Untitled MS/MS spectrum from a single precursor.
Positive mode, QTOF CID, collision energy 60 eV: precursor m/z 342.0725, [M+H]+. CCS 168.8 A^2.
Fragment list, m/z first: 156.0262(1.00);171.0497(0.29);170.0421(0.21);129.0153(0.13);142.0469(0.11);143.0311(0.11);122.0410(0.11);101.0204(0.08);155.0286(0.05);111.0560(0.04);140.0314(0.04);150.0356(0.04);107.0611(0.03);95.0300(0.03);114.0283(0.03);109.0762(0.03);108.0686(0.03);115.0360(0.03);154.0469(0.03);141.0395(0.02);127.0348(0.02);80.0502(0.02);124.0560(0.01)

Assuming [M+H]+, what neutral mass results? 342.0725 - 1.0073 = 341.0652 Da.
At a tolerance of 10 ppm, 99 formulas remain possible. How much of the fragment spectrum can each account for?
C12H7F4N7O +1.2 ppm, 100%
C14H13F2N3O3S +1.9 ppm, 100%
C13H12FN3O7 -2.1 ppm, 100%
Same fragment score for C14H13F2N3O3S and C12H7F4N7O; reported formula C14H13F2N3O3S (error +1.9 ppm, RDBE 9).
My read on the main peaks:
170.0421 C8H6F2NO+, loss of C6H8N2O2S
156.0262 C7H4F2NO+, loss of C7H10N2O2S
143.0311 C7H5F2O+, loss of C7H9N3O2S
142.0469 C7H6F2N+, loss of C7H8N2O3S
140.0314 C7H4F2N+, loss of C7H10N2O3S
129.0153 C6H3F2O+, loss of C8H11N3O2S
101.0204 C5H3F2+, loss of C9H11N3O3S
With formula C14H13F2N3O3S, the structure that explains the spectrum is c1cc(F)c(F)c2c1N(S(=O)(=O)c1cnc3n1CCC3)CCO2.
